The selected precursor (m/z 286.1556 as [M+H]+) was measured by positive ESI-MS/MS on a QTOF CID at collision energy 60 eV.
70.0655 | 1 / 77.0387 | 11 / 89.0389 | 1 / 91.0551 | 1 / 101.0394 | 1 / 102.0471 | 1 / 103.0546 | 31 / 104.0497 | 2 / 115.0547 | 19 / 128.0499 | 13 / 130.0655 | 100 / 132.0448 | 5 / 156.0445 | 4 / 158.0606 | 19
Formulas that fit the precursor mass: C7H21FN7O2P (+1.7 ppm), C13H20FN3O3 (-1.9 ppm), C16H19N3O2 (+2.1 ppm), C13H23ClF3N (+4.2 ppm), C9H16FN9O (+7.5 ppm); 21 CHNOPSFCl formulas within 10 ppm
Predicted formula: C16H19N3O2
Fragment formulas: 158.0606 C10H8NO+, 156.0445 C10H6NO+, 130.0655 C9H8N+, 128.0499 C9H6N+, 77.0387 C6H5+
Diagnostic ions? 77.0387 = phenyl
Molecular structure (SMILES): CNC(=O)C1CCCN1Cc1cc2ccccc2[nH]c1=O
